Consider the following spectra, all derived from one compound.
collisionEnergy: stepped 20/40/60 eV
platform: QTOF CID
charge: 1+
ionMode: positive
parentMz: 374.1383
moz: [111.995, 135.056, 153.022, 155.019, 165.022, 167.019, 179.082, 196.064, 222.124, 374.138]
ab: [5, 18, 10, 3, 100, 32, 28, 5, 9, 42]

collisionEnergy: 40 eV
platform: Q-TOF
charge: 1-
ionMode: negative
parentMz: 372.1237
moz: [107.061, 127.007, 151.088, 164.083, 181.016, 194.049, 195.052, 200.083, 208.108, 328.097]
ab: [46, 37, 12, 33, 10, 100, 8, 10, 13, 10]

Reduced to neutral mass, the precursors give 373.1310 from 374.1383 as [M+H]+; 373.1310 from 372.1237 as [M-H]-.
{"formula": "C18H20ClN5O2", "fragments": "from the [M+H]+ precursor, 222.124 C11H16N3O2+; 179.082 C9H11N2O2+; 165.022 C8H6ClN2+; 153.022 C7H6ClN2+; 135.056 C7H7N2O+", "smiles": "CN(Cc1cnc2ccc(Cl)cn12)C(=O)c1n[nH]c2c1CC(C)OC2C"}
